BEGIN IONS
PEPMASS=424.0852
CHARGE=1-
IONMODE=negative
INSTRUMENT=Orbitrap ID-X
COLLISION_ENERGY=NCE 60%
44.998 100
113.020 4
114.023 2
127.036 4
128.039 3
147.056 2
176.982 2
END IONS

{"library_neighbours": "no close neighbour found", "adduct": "[M+HCOO]-", "formula": "C16H18ClN5O2S", "rdbe": "10", "smiles": "Cc1cnc2n(c1=O)C(CC(=O)N1CC(Cn3cc(Cl)cn3)C1)CS2"}
